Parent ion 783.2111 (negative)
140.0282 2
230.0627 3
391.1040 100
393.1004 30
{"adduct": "[2M-H]-", "formula": "C20H19ClF2N2O2", "name": "N-(3-chloro-2-methylphenyl)-1-(2,4-difluorobenzoyl)piperidine-4-carboxamide", "smiles": "Cc1c(Cl)cccc1NC(=O)C1CCN(C(=O)c2ccc(F)cc2F)CC1", "instrument": "Bruker timsTOF Pro 2", "collision_energy": "20/40/60 eV combined", "ccs": "274.3"}
